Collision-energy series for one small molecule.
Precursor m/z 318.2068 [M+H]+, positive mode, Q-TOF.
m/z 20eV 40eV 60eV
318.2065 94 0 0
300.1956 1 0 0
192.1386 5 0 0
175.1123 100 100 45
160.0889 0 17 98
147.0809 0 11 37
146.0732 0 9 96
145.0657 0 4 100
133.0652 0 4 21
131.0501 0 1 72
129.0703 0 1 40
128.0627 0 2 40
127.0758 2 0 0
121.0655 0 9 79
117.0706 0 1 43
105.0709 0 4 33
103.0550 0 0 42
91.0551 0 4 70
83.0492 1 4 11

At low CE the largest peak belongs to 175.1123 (C12H15O+); by high CE, 145.0657 (C10H9O+) is largest.
Q: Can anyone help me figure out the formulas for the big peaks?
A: 175.1123 C12H15O+; 160.0889 C11H12O+; 147.0809 C10H11O+; 146.0732 C10H10O+; 145.0657 C10H9O+; 133.0652 C9H9O+; 131.0501 C9H7O+; 129.0703 C10H9+
Q: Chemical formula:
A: C19H27NO3
Q: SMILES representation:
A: COc1ccc2c(c1)CCCC2CNC(=O)CCC1CCOC1
